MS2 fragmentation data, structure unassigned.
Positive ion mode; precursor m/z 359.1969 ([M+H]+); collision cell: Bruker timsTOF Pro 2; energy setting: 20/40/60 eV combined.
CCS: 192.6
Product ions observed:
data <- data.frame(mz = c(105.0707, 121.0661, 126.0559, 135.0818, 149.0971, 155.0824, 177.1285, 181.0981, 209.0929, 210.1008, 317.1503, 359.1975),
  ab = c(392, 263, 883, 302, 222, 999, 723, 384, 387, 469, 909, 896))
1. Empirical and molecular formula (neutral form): C20H26N2O4
2. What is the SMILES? Cc1ccc(C(C)C)c(OC(C)C(=O)N2CC(c3cc(CO)on3)C2)c1
